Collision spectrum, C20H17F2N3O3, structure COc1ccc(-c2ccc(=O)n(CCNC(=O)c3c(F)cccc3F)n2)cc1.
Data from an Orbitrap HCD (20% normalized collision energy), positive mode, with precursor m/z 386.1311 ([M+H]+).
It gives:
184.057=1.00(C9H8F2NO+) 203.081=0.16(C11H11N2O2+) 229.097=0.32(C13H13N2O2+) 386.131=0.26(C20H18F2N3O3+)
